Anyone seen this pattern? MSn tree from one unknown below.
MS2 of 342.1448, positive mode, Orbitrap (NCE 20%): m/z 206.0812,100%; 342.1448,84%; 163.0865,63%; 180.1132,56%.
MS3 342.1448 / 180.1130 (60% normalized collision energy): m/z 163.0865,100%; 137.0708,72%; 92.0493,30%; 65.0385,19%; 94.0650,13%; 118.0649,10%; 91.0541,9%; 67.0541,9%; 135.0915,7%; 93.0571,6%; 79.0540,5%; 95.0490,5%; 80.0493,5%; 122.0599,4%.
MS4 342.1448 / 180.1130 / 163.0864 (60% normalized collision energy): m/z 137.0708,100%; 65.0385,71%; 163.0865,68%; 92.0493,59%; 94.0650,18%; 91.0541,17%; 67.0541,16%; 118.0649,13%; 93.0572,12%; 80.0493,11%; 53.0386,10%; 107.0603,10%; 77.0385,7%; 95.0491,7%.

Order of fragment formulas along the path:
C18H20N3O4+, minus C9H6O3 gives C9H14N3O+, minus H3N gives C9H11N2O+
{"adduct": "[M+H]+", "formula": "C18H19N3O4", "smiles": "O=C(Cc1ccc2c(c1)OCO2)NCCn1nc2c(cc1=O)CCC2"}
